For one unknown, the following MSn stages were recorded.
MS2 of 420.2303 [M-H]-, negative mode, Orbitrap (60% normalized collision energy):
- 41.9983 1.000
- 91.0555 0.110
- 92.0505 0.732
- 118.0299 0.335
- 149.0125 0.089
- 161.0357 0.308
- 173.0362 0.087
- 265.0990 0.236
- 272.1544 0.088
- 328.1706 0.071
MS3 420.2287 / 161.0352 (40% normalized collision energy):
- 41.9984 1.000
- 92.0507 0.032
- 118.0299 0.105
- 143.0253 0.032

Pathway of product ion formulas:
C25H30N3O3-, minus C17H25NO gives C8H5N2O2-
Formula: C25H31N3O3
Assigned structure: O=C(NCCc1ccccc1)c1ccc(NC(=O)N2CCC(C3CCOCC3)C2)cc1
